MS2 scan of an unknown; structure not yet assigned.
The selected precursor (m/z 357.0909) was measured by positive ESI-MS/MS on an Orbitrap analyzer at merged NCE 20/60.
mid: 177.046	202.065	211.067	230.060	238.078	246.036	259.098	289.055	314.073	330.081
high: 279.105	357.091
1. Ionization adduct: [M+H]+
2. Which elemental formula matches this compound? C18H14ClFN4O
3. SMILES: COc1cc2c(cc1F)C(c1ccccc1Cl)=NC1=C(C)NNC1=N2
